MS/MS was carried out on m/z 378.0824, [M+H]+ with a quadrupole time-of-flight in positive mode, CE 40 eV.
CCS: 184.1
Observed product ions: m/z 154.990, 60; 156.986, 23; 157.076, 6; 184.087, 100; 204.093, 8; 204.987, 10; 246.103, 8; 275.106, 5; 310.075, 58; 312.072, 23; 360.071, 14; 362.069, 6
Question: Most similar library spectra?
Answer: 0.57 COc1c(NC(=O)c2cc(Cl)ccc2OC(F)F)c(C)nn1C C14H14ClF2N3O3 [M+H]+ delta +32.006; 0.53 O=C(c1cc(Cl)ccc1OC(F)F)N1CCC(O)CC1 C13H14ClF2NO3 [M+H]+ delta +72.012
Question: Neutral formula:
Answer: C18H14ClF2N3O2
Question: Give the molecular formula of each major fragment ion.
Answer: 310.075 C17H13ClN3O+, 184.087 C11H10N3+, 154.990 C7H4ClO2+
Question: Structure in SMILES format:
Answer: Cc1cn(-c2ccccc2)nc1NC(=O)c1cc(Cl)ccc1OC(F)F
